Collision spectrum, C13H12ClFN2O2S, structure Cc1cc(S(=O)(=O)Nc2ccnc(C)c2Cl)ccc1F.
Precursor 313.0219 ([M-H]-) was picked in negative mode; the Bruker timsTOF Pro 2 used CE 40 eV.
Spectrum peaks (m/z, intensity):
strong (>30%): 141.023 140.015 313.023
medium (5-30%): 213.084 105.046 125.041
weak (<5%): 104.038 249.061 109.047 65.014 212.075
Ion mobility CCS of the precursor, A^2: 166.4
